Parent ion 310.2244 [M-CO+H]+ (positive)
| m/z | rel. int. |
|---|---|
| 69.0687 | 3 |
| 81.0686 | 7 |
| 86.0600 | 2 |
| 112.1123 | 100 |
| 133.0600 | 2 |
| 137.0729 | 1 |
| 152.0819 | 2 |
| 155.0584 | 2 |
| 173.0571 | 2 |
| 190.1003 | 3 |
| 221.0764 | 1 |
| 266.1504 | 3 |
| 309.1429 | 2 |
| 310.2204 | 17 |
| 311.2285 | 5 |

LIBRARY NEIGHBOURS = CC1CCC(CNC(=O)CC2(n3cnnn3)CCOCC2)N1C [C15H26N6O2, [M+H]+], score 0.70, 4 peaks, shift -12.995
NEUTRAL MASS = 337.2114
FORMULA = C16H27N5O3
GROUPS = amide; tertiary amine; piperidine; piperazine
SMILES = Cc1nn(CC(=O)N2CCN(CC3CCCCN3C)CC2)c(=O)o1
NAME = 5-methyl-3-(2-{4-[(1-methylpiperidin-2-yl)methyl]piperazin-1-yl}-2-oxoethyl)-2,3-dihydro-1,3,4-oxadiazol-2-one
INSTRUMENT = Bruker timsTOF Pro 2
COLLISION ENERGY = 20/40/60 eV combined
CCS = 167.9
